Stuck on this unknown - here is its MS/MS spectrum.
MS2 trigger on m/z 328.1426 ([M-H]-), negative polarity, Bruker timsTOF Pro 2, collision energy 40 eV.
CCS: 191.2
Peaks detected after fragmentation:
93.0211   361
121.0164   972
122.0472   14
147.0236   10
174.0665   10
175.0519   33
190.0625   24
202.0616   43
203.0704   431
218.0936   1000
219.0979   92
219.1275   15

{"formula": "C16H19N5O3", "groups": "amide, phenol, tertiary amine, pyridine, piperazine", "smiles": "CN1CCN(C(=O)c2ccc(O)nc2)CC1c1nc(C2CC2)no1"}
